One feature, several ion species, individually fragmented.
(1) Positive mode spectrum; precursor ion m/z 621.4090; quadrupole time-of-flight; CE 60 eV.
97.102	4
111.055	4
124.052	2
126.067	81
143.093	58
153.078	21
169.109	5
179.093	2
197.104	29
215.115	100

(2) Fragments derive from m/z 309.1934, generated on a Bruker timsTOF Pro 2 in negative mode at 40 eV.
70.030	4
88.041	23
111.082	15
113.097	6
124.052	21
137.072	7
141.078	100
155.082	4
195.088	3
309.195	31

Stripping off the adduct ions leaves 310.2009 from 621.4090 as [2M+H]+, 310.2007 from 309.1934 as [M-H]-.
1. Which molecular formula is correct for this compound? C15H26N4O3
2. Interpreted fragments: from the [M-H]- precursor, 141.078 C5H9N4O-; 124.052 C5H6N3O-; 113.097 C7H13O-; 111.082 C7H11O-; 88.041 C3H6NO2-
3. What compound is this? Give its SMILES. CC(OC1CCCCCC1)C(=O)NCCCc1nc(=O)[nH][nH]1
